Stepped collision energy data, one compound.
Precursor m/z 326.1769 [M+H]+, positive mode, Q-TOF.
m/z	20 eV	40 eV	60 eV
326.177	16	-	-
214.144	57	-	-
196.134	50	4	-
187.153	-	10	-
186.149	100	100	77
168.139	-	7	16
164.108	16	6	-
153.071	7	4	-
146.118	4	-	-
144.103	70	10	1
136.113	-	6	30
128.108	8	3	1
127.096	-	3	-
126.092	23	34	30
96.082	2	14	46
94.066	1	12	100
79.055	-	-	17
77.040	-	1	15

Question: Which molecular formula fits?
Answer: C17H24FNO4
Question: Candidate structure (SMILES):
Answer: COCC1(O)CCN(C(=O)C(C)(C)Oc2ccc(F)cc2)CC1
